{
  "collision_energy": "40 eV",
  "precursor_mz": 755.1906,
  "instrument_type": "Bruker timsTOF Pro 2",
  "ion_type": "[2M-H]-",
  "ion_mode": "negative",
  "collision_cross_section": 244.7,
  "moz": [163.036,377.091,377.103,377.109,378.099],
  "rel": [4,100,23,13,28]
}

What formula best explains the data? C16H18N4O5S. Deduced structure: O=S(=O)(c1ccc(OC)cc1)N1CCN(C(=O)c2ccc(=O)[nH]n2)CC1.
